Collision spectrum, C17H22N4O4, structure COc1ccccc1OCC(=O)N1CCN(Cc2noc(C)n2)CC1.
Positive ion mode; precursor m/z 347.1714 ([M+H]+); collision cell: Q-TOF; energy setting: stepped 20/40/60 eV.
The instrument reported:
347.172 26 C17H23N4O4+
263.140 100 C14H19N2O3+
208.097 4 C11H14NO3+
137.060 12 C8H9O2+
125.071 3 C6H9N2O+
124.051 5 C5H6N3O+
122.037 25 C5H4N3O+
121.029 6 C7H5O2+
112.099 3 C6H12N2+
111.092 5 C6H11N2+
99.092 8 C5H11N2+
97.076 11 C5H9N2+
84.068 5 C4H8N2+
82.065 4 C5H8N+
77.039 3 C6H5+
70.065 8 C4H8N+
CCS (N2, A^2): 176.3
